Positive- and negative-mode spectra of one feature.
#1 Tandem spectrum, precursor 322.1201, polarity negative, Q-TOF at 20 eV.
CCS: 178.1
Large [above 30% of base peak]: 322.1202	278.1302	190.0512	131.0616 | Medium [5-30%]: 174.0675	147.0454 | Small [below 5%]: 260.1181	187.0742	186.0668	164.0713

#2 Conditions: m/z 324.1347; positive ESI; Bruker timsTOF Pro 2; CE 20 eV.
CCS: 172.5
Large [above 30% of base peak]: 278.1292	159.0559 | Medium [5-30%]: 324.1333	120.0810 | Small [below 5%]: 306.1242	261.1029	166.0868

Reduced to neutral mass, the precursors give 323.1274 from 322.1201 as [M-H]-, 323.1274 from 324.1347 as [M+H]+.
{"formula": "C18H17N3O3", "fragments": "from the [M+H]+ precursor, 278.1292 C17H16N3O+, 159.0559 C9H7N2O+, 120.0810 C8H10N+", "smiles": "C(=O)(NC(Cc1ccccc1)C(=O)O)c1n[nH]c2ccc(C)cc12", "name": "(2S)-2-[(5-methyl-1H-indazol-3-yl)formamido]-3-phenylpropanoic acid"}
